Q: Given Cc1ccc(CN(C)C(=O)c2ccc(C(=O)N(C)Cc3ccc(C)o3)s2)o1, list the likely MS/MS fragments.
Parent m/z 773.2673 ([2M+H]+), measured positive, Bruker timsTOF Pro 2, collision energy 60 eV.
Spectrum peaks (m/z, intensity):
Ion m/z	Height	assignment
95.050	100	C6H7O+
262.054	36	C13H12NO3S+
168.012	32	C7H6NO2S+
199.054	12
211.054	5
234.059	5	C12H12NO2S+
110.990	5	C5H3OS+
293.095	4	C14H17N2O3S+
96.045	3
124.075	2	C7H10NO+
